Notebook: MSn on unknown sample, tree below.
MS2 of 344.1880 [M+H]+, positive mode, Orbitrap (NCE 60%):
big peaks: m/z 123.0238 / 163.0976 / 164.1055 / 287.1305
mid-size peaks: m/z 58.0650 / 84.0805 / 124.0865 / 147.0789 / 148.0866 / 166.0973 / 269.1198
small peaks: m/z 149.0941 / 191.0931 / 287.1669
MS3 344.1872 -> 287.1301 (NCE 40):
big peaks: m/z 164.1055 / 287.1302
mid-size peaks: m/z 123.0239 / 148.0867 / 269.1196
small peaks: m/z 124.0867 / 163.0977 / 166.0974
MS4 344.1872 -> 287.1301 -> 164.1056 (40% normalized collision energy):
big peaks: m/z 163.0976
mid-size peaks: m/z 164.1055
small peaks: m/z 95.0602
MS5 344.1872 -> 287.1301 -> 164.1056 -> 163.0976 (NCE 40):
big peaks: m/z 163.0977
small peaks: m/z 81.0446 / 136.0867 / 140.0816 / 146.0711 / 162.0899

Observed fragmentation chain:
C18H23FN5O+ -(C3H7N)-> C15H16FN4O+ -(C7H4FO)-> C8H12N4+ -(H)-> C8H11N4+
FORMULA	C18H22FN5O
SMILES	Cc1nc(N2CCN(C)CC2)nc(C)c1NC(=O)c1cccc(F)c1
